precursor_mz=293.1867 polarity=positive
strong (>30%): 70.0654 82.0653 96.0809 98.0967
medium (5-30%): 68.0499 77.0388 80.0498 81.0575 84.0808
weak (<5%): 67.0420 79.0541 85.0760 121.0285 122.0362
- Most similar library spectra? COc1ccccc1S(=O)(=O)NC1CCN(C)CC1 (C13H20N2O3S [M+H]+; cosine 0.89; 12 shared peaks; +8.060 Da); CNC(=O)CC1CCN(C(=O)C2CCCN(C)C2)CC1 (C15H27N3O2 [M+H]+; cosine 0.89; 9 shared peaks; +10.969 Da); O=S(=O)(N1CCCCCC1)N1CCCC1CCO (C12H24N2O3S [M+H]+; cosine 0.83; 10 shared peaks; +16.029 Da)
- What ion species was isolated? [M+H]+
- Molecule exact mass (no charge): 292.1787
- Provide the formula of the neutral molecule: C16H24N2O3
- Deduced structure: CCOc1ccccc1OCC(=O)NC1CCCN(C)C1
- MS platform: Bruker timsTOF Pro 2
- Which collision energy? 60 eV
- CCS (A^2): 175.1
